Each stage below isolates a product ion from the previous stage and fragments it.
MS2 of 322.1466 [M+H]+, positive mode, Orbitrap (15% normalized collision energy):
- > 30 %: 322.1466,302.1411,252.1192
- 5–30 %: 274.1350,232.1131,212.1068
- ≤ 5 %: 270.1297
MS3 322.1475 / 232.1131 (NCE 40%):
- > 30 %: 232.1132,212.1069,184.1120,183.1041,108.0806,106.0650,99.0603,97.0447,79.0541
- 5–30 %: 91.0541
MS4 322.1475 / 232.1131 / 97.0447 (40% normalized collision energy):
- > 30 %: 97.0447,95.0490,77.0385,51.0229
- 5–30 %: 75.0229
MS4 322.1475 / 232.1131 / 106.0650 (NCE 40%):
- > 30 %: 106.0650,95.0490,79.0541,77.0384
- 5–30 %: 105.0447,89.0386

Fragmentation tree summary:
C15H18F2N5O+, minus CH3FN4 gives C14H15FNO+, minus C8H9NO gives C6H6F+
C15H18F2N5O+, minus CH3FN4 gives C14H15FNO+, minus C7H7FO gives C7H8N+
Formula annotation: C15H17F2N5O. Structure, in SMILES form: O=C(Nc1cccc(Cc2nn[nH]n2)c1)C1CCCC(F)(F)C1.
